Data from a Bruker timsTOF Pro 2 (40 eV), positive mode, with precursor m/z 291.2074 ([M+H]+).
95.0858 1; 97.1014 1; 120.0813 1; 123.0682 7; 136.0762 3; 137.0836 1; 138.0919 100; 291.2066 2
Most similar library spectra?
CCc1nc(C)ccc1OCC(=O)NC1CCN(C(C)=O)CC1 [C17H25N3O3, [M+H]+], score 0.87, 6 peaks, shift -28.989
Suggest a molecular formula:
C17H26N2O2
Which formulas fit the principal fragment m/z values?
138.0919 C8H12NO+, 123.0682 C7H9NO+
From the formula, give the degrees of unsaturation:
6
Identify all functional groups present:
amide; pyridine
Enter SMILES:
CCc1nc(C)ccc1OCC(=O)NC1CCCCC1C
